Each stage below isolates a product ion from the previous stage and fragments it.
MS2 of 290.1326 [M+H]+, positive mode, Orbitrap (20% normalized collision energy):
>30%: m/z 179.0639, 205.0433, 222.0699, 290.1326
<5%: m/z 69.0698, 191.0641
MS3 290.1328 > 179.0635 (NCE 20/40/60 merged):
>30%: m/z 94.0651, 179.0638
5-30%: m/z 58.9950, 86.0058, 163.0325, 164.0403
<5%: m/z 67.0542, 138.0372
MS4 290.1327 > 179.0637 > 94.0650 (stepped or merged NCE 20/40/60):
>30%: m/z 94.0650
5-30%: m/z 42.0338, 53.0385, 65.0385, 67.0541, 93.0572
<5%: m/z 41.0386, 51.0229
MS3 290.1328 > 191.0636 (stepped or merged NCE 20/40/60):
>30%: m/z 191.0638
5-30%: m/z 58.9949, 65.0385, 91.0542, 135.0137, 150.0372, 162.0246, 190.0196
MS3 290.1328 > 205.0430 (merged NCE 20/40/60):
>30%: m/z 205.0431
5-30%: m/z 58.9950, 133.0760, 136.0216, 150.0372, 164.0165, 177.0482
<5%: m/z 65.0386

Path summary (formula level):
C15H20N3OS+ -(C6H9NO)-> C9H11N2S+ -(C3H3NS)-> C6H8N+
C15H20N3OS+ -(C5H11N)-> C10H9N2OS+
1. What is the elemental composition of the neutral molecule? C15H19N3OS
2. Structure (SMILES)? Cc1cc(C(=O)NC2(C)CCC2)c(C)n1-c1nccs1
